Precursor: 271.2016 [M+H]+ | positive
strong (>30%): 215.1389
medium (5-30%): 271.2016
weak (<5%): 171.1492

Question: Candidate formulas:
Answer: C14H26N2O3 (-0.1 ppm)
Question: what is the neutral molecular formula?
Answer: C14H26N2O3
Question: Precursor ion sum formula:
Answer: C14H27N2O3+
Question: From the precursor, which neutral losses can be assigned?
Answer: C4H8 (butene) to 215.1389; C5H8O2 (a Boc group, as isobutene + CO2) to 171.1492
Question: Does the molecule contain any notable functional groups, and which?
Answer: secondary amine, carbamate, piperidine
Question: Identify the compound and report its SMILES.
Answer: C1(NC(=O)OC(C)(C)C)C(C)OCC12CCNCC2
Question: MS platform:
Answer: Orbitrap ID-X
Question: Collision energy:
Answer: 20% (normalized)
